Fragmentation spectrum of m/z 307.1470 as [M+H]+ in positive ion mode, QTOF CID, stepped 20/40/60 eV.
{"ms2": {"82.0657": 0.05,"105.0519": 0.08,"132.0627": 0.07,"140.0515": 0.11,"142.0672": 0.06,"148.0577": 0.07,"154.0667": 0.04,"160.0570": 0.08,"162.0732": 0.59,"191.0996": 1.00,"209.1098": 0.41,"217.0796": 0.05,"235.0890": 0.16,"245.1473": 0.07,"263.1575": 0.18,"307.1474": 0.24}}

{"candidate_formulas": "C11H23ClN6S (+1.2 ppm), C13H20F2N2O4 (+2.0 ppm), C16H19F5 (-3.2 ppm), C15H27ClO2S (-7.5 ppm), C11H20ClFN6O (+8.5 ppm); 35 CHNOPSFCl formulas within 10 ppm", "formula": "C13H20F2N2O4", "groups": "amide; alcohol; carbamate; piperidine", "smiles": "CNC(=O)C(F)(F)C1(O)CCN(C(=O)OCC2CC2)CC1"}
